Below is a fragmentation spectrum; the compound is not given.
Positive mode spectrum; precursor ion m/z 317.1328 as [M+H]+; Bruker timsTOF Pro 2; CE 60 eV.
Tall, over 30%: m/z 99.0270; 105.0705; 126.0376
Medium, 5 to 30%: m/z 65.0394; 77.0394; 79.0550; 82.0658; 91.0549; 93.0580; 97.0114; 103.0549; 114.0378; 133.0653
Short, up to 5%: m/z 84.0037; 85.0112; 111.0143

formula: C17H20N2O2S
smiles: CCc1cnc(CN(C)C(=O)C2CCc3ccccc3O2)s1
name: N-[(5-ethyl-1,3-thiazol-2-yl)methyl]-N-methyl-3,4-dihydro-2H-1-benzopyran-2-carboxamide
